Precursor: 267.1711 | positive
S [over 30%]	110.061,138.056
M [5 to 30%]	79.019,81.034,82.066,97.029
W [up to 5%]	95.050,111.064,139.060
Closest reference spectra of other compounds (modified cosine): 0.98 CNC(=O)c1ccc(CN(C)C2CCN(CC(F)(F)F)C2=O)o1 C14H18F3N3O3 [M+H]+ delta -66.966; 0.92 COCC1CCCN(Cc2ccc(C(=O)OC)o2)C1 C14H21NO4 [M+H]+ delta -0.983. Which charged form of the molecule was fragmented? [M+H]+. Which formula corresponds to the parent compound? C14H22N2O3. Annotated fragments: 138.056 C7H8NO2+, 110.061 C6H8NO+, 97.029 C5H5O2+, 82.066 C5H8N+, 81.034 C5H5O+, 79.019 C5H3O+. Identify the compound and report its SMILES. CNC(=O)c1ccc(CN(C)C2CCCCC2O)o1. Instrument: Bruker timsTOF Pro 2. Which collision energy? 40 eV. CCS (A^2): 158.3.
